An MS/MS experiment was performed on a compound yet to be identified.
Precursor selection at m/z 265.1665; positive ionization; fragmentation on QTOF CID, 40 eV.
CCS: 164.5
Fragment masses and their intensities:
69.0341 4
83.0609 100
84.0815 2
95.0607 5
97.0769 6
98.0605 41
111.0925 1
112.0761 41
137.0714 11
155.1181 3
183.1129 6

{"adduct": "[M+H]+", "formula": "C13H20N4O2", "rdbe": "6", "smiles": "Cc1cnn(CCC(=O)N2CCNC(=O)C2(C)C)c1"}
